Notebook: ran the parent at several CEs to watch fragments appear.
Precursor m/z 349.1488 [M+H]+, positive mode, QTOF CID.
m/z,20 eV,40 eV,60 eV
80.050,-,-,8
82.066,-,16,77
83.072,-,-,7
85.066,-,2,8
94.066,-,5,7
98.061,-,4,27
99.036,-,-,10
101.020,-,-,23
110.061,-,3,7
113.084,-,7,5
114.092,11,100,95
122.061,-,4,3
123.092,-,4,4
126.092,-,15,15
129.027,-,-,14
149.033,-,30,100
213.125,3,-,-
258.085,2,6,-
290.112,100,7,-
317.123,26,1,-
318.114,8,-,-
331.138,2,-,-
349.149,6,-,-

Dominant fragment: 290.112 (C12H15F3N3O2+) at low energy, 149.033 (C5H4F3N2+) at high energy.
Question: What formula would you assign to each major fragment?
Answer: 317.123 C13H16F3N4O2+, 290.112 C12H15F3N3O2+, 149.033 C5H4F3N2+, 126.092 C7H12NO+, 114.092 C6H12NO+, 99.036 C4H4FN2+, 98.061 C5H8NO+, 82.066 C5H8N+
Question: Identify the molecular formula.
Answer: C14H19F3N4O3
Question: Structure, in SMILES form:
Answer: CNC(=O)C1(COC)CCCN1C(=O)Cn1ccc(C(F)(F)F)n1
Question: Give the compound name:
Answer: 2-(methoxymethyl)-N-methyl-1-{2-[3-(trifluoromethyl)-1H-pyrazol-1-yl]acetyl}pyrrolidine-2-carboxamide
